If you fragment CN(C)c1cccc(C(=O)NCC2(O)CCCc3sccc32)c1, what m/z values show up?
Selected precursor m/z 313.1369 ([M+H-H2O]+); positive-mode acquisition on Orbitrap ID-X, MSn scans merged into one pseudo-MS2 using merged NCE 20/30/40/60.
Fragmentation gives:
big peaks, 30-100% | 120.081 [C8H10N+], 148.076 [C9H10NO+]
mid-size peaks, 5-30% | 42.034 [C2H4N+], 77.038 [C6H5+], 79.054 [C6H7+], 91.054 [C7H7+], 95.049, 104.049 [C7H6N+], 105.057 [C7H7N+], 138.091, 175.087 [C10H11N2O+], 313.137 [C18H21N2OS+]
small peaks, 0-5% | 51.023 [C4H3+], 65.038 [C5H5+], 78.046 [C6H6+], 92.062, 93.070, 105.045, 296.111 [C18H18NOS+]
